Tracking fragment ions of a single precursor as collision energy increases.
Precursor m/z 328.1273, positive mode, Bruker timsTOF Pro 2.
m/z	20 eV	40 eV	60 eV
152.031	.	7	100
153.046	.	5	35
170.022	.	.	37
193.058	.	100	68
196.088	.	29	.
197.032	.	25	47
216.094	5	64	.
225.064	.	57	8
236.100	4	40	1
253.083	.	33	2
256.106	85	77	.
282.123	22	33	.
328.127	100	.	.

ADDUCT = [M+H]+
FRAGMENTS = 282.123 C14H15F3N3+; 256.106 C12H13F3N3+; 236.100 C12H12F2N3+; 225.064 C11H8F3N2+; 216.094 C12H11FN3+; 197.032 C9H4F3N2+; 170.022 C8H3F3N+
FORMULA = C15H16F3N3O2
SMILES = c1(C(F)(F)F)ccc(N2CCN(C(=O)C(C)O)CC2)cc1C#N
